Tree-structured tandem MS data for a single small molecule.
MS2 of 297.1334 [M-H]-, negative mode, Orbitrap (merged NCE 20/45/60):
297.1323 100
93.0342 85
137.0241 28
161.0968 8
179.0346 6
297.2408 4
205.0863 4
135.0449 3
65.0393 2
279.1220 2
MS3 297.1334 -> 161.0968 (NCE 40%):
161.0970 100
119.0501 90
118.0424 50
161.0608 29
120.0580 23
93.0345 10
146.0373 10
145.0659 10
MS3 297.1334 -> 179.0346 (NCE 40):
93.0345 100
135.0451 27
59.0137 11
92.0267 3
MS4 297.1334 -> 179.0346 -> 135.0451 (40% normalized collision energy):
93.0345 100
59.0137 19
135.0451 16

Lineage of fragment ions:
C15H21O6- -(C4H8O5)-> C11H13O-
C15H21O6- -(C6H14O2)-> C9H7O4- -(CO2)-> C8H7O2-
{"formula": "C15H22O6", "name": "3-hydroxy-4-(2,6,7-trihydroxy-6-methylheptan-2-yl)benzoic acid", "smiles": "CC(O)(CO)CCCC(C)(O)c1ccc(C(=O)O)cc1O"}
